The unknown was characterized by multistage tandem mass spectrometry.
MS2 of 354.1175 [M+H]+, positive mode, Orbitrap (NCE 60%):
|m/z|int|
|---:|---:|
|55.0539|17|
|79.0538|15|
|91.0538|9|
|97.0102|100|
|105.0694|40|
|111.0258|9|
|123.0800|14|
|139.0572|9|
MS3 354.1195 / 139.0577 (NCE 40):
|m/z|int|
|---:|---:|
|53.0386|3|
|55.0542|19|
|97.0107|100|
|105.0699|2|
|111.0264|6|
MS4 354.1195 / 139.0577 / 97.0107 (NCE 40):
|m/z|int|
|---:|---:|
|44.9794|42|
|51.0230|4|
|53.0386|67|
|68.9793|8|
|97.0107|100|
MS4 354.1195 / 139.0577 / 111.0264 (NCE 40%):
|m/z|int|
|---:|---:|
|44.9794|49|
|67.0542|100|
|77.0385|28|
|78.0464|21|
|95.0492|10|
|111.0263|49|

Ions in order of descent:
C17H24NO3S2+, minus C9H13NO3S gives C8H11S+, minus C3H6 gives C5H5S+
C17H24NO3S2+, minus C9H13NO3S gives C8H11S+, minus C2H4 gives C6H7S+
Formula: C17H23NO3S2
Smiles: COc1cc(C)c(C)cc1S(=O)(=O)NCC(C)(C)c1ccsc1
